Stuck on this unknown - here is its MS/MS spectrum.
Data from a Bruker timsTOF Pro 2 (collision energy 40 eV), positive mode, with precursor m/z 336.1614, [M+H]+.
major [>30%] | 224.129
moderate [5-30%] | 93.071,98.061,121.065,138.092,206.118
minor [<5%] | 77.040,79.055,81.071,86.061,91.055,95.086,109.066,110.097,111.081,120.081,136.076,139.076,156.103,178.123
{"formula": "C18H22FNO4", "smiles": "C1CC2(CCN1C(=O)CCCOc1cccc(F)c1)CC2C(=O)O"}
